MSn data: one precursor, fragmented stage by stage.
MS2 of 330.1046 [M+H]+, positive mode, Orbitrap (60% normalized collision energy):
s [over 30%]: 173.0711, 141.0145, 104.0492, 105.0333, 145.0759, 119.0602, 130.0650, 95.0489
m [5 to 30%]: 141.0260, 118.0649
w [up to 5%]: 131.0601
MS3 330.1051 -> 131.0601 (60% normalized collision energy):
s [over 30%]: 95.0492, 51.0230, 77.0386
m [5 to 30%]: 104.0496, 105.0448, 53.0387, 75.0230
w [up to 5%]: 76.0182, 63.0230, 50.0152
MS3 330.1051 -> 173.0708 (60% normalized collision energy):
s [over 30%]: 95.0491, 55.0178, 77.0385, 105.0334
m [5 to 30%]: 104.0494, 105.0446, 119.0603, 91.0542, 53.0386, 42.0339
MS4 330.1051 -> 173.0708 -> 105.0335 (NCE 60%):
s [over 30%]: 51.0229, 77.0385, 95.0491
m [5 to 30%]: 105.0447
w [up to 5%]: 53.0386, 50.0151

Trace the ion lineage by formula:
C17H14F2N3O2+ -(C9H7F2NO2)-> C8H7N2+
C17H14F2N3O2+ -(C7H5F2NO)-> C10H9N2O+ -(C3H4N2)-> C7H5O+
{"formula": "C17H13F2N3O2", "smiles": "O=C(NCCc1nnc(-c2ccccc2)o1)c1ccc(F)c(F)c1"}
